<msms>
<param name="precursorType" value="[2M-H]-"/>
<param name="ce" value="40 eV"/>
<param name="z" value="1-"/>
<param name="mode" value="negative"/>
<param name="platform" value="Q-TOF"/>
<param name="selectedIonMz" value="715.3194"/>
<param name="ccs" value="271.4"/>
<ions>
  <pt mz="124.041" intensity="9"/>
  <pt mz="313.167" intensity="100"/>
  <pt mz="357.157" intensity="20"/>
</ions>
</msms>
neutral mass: 358.1641
formula: C18H22N4O4
precursor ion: C36H43N8O8-
fragments: 357.157 C18H21N4O4-; 313.167 C17H21N4O2-; 124.041 C6H6NO2-
name: 5-{[1-(2,6-dimethylpyrimidin-4-yl)piperidin-4-yl](methyl)carbamoyl}furan-2-carboxylic acid
smiles: Cc1cc(N2CCC(N(C)C(=O)c3ccc(C(=O)O)o3)CC2)nc(C)n1
